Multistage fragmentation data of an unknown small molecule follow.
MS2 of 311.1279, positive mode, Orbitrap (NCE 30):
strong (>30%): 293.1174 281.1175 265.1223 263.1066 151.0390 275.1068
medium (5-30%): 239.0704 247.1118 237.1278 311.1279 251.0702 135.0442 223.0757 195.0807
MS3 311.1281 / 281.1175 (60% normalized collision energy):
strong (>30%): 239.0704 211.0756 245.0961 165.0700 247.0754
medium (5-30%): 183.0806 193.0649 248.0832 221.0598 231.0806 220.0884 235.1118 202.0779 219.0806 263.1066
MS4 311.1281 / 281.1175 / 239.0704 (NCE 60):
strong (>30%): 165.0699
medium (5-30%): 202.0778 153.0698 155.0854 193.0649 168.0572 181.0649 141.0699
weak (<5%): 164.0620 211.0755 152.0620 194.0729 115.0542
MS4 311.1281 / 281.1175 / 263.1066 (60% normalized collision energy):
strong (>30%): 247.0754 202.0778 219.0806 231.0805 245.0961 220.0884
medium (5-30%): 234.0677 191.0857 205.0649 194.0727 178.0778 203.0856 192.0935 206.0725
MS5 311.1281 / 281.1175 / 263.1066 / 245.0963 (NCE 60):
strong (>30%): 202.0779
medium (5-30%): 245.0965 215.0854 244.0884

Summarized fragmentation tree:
C19H19O4+, minus CH2O gives C18H17O3+, minus C3H6 gives C15H11O3+
C19H19O4+, minus CH2O gives C18H17O3+, minus H2O gives C18H15O2+, minus H2O gives C18H13O+
ADDUCT	[M+H]+
FORMULA	C19H18O4
SMILES	CC1Cc2ccc3c(c2C(O)C1)C(=O)c1cccc(O)c1C3O
